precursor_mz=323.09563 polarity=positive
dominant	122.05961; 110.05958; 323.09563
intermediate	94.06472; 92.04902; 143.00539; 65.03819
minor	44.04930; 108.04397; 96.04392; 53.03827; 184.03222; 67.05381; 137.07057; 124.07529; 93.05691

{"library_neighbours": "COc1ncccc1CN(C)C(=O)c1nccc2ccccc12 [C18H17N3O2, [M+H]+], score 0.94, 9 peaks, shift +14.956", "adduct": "[M+H]+", "candidate_formulas": "C16H16ClFN2O2 (-0.2 ppm), C11H17Cl2FN6 (+2.4 ppm), C11H19ClF4N2S (-3.1 ppm), C11H16ClF5N2O (+3.8 ppm), C10H16F5N2O2P (+4.3 ppm); 31 CHNOPSFCl formulas within 5 ppm", "formula": "C16H16ClFN2O2", "smiles": "COc1ncccc1CN(C)C(=O)Cc1c(F)cccc1Cl", "name": "2-(2-CHLORO-6-FLUOROPHENYL)-N-[(2-METHOXYPYRIDIN-3-YL)METHYL]-N-METHYLACETAMIDE", "instrument": "Orbitrap ID-X", "collision_energy": "stepped or merged NCE 20/30/60"}
